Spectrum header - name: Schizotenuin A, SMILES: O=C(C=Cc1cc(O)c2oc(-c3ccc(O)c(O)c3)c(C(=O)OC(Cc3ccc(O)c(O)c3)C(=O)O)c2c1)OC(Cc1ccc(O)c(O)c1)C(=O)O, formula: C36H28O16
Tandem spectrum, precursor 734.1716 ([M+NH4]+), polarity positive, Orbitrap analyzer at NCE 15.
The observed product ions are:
INTENSE:
321.0393 [C18H9O6+] 519.0916 [C27H19O11+]
MODERATE:
339.0499 [C18H11O7+]
FAINT:
181.0492 [C9H9O4+]
